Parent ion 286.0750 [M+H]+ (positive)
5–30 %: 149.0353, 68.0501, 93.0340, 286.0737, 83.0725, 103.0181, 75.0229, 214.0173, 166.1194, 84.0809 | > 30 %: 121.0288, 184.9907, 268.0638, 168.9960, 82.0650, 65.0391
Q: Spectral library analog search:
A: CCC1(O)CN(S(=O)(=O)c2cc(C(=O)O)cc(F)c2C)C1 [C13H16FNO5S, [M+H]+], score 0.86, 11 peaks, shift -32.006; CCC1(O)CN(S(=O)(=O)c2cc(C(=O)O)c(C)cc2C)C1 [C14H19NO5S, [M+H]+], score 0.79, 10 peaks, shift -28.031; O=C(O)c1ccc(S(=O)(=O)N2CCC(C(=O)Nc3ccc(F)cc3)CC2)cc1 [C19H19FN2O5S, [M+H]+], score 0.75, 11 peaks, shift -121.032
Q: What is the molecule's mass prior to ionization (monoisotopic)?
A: 285.0671
Q: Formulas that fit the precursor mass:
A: C12H13ClFN3O2 (-1.1 ppm), C12H15NO5S (+2.2 ppm), C8H14F2N3O4P (-4.5 ppm), C18H8FN3 (-8.8 ppm), C9H19NO5S2 (-9.6 ppm); 34 CHNOPSFCl formulas within 10 ppm
Q: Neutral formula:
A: C12H15NO5S
Q: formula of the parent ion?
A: C12H16NO5S+
Q: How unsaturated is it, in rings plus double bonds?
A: 6
Q: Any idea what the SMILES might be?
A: CCC1(O)CN(S(=O)(=O)c2ccc(C(=O)O)cc2)C1
Q: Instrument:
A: Bruker timsTOF Pro 2
Q: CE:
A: 20/40/60 eV combined
Q: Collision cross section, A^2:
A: 162.9
